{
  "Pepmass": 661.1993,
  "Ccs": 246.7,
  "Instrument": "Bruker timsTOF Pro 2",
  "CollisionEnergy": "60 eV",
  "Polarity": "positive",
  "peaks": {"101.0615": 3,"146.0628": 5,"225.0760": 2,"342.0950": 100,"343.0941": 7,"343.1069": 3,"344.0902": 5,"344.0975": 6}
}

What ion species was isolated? [2M+Na]+
Uncharged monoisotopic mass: 319.1042
Which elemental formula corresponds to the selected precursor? C34H36F2N2NaO4S2+
Formula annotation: C17H18FNO2S
Rings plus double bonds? 9
What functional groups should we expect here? amide; methoxy; thioether; benzene ring; aryl fluoride
SMILES: c1cccc(CSC(C)C(=O)Nc2ccccc2OC)c1F
